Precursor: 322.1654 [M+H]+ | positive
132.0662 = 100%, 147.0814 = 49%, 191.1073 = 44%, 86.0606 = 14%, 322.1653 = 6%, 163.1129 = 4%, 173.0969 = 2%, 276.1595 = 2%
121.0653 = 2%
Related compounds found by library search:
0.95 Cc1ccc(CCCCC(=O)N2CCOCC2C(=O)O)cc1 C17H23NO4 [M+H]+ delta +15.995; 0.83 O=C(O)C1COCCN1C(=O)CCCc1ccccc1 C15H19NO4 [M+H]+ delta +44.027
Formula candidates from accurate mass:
C17H23NO5 (+1.6 ppm), C10H21ClFN9 (-3.5 ppm), C17H24ClN3O (-8.3 ppm); 28 CHNOPSFCl formulas within 10 ppm
Provide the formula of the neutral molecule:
C17H23NO5
Major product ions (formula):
191.1073 C12H15O2+; 163.1129 C11H15O+; 147.0814 C10H11O+; 132.0662 C5H10NO3+; 86.0606 C4H8NO+
Structure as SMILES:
COc1ccc(CCCCC(=O)N2CCOCC2C(=O)O)cc1
Instrument:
Bruker timsTOF Pro 2
Collision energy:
20 eV
CCS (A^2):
173.5
